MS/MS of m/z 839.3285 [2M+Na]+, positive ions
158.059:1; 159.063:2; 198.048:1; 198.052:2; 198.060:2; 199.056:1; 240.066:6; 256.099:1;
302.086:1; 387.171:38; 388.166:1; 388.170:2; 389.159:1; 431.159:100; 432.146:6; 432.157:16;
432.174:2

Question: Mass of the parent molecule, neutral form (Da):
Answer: 408.1685
Question: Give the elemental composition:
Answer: C23H24N2O5
Question: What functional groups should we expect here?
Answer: carboxylic acid, amide, methoxy, benzene ring, indole
Question: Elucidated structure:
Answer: COc1cc2c(cc1OC)C(CC(=O)O)N(C(=O)c1cn(C)c3ccccc13)CC2
Question: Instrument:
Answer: Bruker timsTOF Pro 2
Question: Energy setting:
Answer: 40 eV
Question: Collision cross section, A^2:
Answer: 290.8
